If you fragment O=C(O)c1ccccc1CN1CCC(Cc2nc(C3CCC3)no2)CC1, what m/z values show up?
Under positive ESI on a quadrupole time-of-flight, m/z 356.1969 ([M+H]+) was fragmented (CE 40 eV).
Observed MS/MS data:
mz[135.0446]=100 = C8H7O2+
mz[82.0658]=20 = C5H8N+
mz[146.0607]=20 = C9H8NO+
mz[216.1027]=16 = C13H14NO2+
mz[126.0918]=10
mz[260.1291]=9
mz[134.0605]=6 = C8H8NO+
mz[119.0498]=6 = C8H7O+
mz[83.0499]=5
mz[198.0919]=5 = C13H12NO+
mz[109.0654]=4 = C7H9O+
mz[200.1079]=4 = C13H14NO+
mz[79.0550]=4 = C6H7+
mz[356.1984]=3 = C20H26N3O3+
mz[77.0391]=2 = C6H5+
mz[328.1667]=2 = C18H22N3O3+
mz[310.1558]=2 = C18H20N3O2+
Ion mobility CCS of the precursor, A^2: 192.5
